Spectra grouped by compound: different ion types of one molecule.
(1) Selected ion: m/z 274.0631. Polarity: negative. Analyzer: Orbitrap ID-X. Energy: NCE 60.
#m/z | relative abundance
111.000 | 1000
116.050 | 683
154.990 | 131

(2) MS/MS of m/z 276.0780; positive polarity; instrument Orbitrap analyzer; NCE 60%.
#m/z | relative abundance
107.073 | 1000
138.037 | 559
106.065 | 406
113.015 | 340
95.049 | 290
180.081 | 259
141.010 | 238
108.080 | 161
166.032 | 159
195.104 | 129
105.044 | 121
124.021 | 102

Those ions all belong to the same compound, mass 275.0704 from 274.0631 as [M-H]-, 275.0707 from 276.0780 as [M+H]+.
{"formula": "C15H14ClNO2", "fragments": "from the [M-H]- precursor, 116.050 C8H6N-; 111.000 C6H4Cl-", "smiles": "Cc1ccccc1NC(C(=O)O)c1ccc(Cl)cc1"}
